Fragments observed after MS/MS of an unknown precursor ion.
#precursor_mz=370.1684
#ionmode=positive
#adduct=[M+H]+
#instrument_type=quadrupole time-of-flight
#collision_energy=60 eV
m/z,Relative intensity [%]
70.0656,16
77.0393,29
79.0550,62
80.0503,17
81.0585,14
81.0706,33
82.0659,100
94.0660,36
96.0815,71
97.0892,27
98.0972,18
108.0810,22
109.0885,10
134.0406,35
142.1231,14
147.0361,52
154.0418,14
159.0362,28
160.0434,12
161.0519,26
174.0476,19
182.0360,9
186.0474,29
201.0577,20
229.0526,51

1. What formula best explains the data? C19H20FN5O2
2. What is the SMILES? CC1(C2CC2)CN(C(=O)Nc2ccn(-c3ccc(C#N)cc3F)n2)CCO1
